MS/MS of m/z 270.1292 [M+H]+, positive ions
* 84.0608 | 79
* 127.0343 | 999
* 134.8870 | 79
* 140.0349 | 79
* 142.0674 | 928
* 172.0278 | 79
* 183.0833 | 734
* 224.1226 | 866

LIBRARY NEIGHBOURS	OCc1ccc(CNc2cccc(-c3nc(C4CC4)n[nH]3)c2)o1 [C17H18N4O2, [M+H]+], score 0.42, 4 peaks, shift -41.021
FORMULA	C14H17F2NO2
SMILES	CC(C)(O)C(=O)N1CCC(c2c(F)cccc2F)C1
INSTRUMENT	Bruker timsTOF Pro 2
COLLISION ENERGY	40 eV
CCS	154.2
